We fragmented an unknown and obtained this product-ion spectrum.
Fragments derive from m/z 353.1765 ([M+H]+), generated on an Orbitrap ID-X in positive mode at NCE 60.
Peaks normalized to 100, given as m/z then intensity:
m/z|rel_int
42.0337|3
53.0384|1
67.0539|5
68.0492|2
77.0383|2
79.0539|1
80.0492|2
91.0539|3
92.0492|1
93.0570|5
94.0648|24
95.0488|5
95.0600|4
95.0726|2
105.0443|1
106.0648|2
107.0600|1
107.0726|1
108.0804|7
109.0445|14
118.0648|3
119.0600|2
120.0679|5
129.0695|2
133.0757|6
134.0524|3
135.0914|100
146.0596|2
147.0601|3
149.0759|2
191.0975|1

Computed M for [M+H]+: 353.1765 - 1.0073 = 352.1692
Considering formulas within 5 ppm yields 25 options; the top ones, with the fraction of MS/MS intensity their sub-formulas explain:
C10H19F3N10O -0.9 ppm, 97%
C20H21FN4O -2.0 ppm, 100%
C13H18F2N10 +2.3 ppm, 97%
Record: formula C20H21FN4O; mass accuracy -2.0 ppm; RDBE 12; chosen by fragment support.
Observed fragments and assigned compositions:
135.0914 C8H11N2+, loss of C12H11FN2O
133.0757 C8H9N2+, loss of C12H13FN2O
109.0445 C7H6F+, loss of C13H16N4O; fluorobenzyl
108.0804 C7H10N+, loss of C13H12FN3O
94.0648 C6H8N+, loss of C14H14FN3O
Possible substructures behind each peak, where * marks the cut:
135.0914 *C1CCc2cnn(C)c2C1
133.0757 *C1CCc2cnn(C)c2C1
109.0445 *c1cc(F)ccc1C
Formula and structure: C20H21FN4O; Cc1ccc(F)cc1C1(c2noc(C3CCc4cnn(C)c4C3)n2)CC1
